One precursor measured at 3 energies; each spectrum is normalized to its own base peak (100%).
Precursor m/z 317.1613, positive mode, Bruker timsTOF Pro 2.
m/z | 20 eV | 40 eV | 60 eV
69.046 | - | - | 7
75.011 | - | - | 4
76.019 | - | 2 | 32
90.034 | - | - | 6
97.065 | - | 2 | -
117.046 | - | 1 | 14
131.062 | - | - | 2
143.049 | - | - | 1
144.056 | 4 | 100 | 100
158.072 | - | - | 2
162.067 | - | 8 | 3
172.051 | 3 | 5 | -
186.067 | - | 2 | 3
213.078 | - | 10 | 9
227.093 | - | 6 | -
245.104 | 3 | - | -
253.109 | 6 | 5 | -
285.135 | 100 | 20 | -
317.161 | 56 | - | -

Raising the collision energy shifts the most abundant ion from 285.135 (C15H17N4O2+) to 144.056 (C8H6N3+).
Q: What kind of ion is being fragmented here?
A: [M+H]+
Q: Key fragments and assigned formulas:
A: 285.135 C15H17N4O2+; 213.078 C11H9N4O+; 144.056 C8H6N3+; 117.046 C7H5N2+; 76.019 C5H2N+
Q: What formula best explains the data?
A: C16H20N4O3
Q: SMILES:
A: COCC1CC(OC)CN1C(=O)c1cc(-n2cccn2)ccn1
Q: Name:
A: 2-[(2S,4S)-4-methoxy-2-(methoxymethyl)pyrrolidine-1-carbonyl]-4-(1H-pyrazol-1-yl)pyridine
